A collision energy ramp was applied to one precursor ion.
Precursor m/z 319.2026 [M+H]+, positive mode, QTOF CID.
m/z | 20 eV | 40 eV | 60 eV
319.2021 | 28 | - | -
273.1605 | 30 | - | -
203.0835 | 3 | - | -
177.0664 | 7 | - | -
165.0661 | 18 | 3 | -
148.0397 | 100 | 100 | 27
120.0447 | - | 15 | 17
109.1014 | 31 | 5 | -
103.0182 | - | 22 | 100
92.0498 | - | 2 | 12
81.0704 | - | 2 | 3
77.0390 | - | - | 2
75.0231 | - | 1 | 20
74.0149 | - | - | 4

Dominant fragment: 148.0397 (C8H6NO2+) at low energy, 103.0182 (C7H3O+) at high energy.
Question: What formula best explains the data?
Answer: C18H26N2O3
Question: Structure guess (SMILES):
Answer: CCOC1CC(NC(=O)c2ccc(C(N)=O)cc2)C1(CC)CC
